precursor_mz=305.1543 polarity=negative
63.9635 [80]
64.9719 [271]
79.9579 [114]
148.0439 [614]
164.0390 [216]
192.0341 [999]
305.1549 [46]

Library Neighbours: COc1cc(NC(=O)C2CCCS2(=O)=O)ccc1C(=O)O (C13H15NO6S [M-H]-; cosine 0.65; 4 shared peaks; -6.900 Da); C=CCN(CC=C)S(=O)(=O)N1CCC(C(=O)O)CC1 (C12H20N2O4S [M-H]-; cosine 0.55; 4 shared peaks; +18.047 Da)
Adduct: [M-H]-
Neutral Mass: 306.1613
Formula: C13H26N2O4S
Smiles: CCC(C)C(NS(=O)(=O)N(C)C1CCCCC1)C(=O)O
Instrument: Bruker timsTOF Pro 2
Collision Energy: stepped 20/40/60 eV
Ccs: 170.5
